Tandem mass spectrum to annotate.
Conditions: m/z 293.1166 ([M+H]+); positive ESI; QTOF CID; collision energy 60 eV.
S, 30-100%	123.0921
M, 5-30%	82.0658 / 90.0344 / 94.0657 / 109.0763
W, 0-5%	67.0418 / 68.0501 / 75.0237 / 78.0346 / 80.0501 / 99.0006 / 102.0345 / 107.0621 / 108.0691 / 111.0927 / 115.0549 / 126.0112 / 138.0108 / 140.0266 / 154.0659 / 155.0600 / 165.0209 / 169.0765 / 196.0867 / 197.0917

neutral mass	292.1091
precursor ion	C14H18ClN4O+
fragments	196.0867 C12H10N3+, 138.0108 C7H5ClN+, 126.0112 C6H5ClN+, 123.0921 C7H11N2+, 111.0927 C6H11N2+, 109.0763 C6H9N2+, 94.0657 C6H8N+, 90.0344 C6H4N+
formula	C14H17ClN4O
rdbe	8
groups	amide; aniline nitrogen; benzene ring; pyrazole; aryl chloride
smiles	Cc1nn(C)c(C)c1CNc1cc(C(N)=O)ccc1Cl
